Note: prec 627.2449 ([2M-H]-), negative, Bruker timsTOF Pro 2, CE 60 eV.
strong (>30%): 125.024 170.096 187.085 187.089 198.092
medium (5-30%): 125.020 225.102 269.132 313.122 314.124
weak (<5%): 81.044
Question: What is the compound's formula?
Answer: C17H18N2O4
Question: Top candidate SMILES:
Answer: c1c(C)cccc1C1C(=O)NCCN1Cc1occc1C(=O)O
Question: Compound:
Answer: 2-{[2-(3-methylphenyl)-3-oxopiperazin-1-yl]methyl}furan-3-carboxylic acid
